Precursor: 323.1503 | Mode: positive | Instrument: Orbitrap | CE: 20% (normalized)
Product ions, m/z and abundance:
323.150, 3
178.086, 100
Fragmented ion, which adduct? [M+H]+
State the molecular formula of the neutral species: C18H18N4O2
Major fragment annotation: 178.086 C10H12NO2+
Which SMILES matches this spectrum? COc1ccc(C(=O)NCCn2ccnc2-c2cccnc2)cc1
